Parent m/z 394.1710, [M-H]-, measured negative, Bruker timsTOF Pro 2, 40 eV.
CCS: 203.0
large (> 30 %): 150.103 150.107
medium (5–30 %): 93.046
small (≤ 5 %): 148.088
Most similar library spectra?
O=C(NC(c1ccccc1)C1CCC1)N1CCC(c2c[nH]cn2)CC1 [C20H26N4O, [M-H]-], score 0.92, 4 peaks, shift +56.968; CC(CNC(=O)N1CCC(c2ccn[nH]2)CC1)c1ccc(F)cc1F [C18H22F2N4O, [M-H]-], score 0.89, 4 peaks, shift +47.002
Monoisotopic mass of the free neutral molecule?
395.1780
Formula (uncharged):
C21H25N5OS
Which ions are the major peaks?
150.103 C8H12N3-, 148.088 C8H10N3-, 93.046 C5H5N2-
Identify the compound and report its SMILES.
Cc1nc(-c2ccccc2)sc1C(C)NC(=O)N1CCC(c2ccn[nH]2)CC1
